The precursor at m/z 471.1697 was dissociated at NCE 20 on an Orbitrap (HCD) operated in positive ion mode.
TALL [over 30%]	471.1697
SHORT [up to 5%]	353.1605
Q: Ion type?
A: [M+H]+
Q: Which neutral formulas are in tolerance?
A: C23H26N4O5S (+0.1 ppm), C15H25ClF6N6O2 (-1.6 ppm), C14H31ClF3N6O2PS (+3.6 ppm); 157 CHNOPSFCl formulas within 5 ppm
Q: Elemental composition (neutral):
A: C23H26N4O5S
Q: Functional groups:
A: amide, sulfone, methoxy, benzene ring, pyridine, morpholine, pyrazole
Q: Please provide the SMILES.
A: C1(n2nc(C)c3c(C(=O)N4CCOCC4)cc(-c4ccc(OC)cc4)nc32)CCS(=O)(=O)C1
